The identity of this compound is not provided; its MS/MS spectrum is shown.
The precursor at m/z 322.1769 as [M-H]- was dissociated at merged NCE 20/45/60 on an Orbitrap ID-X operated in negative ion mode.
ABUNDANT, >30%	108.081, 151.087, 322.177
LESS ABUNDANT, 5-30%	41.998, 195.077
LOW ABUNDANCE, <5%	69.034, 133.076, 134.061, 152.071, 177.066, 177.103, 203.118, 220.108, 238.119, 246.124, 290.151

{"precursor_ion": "C16H24N3O4-", "diagnostic_ions": "41.998 = cyanate", "formula": "C16H25N3O4", "rdbe": "6", "groups": "amide; methoxy; morpholine", "smiles": "CCc1c(C(=O)N2CCOCC2CCOC)[nH]c(C)c1C(N)=O"}
